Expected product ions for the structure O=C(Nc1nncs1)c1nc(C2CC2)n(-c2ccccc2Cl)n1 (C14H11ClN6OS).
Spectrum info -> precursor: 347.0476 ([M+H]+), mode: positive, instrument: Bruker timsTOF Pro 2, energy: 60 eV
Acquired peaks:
**Dominant (above 30% of base peak)** 151.006, 99.000, 111.000 [C6H4Cl+]
**Intermediate (5-30%)** 115.029, 75.023 [C6H3+], 127.991 [C3H2N3OS+], 139.005, 123.995, 123.000
Collision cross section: 179.0
